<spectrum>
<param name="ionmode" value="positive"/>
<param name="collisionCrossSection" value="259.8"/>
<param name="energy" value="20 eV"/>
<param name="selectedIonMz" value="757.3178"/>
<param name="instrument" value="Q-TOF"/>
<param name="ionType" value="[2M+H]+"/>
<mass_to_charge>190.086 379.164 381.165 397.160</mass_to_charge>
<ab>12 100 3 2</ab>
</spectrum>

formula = C20H21F3N2O2
fragments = 190.086 C11H12NO2+
smiles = Cc1cc(C)cc(C(=O)NCC(=O)NC(C)c2cccc(C(F)(F)F)c2)c1
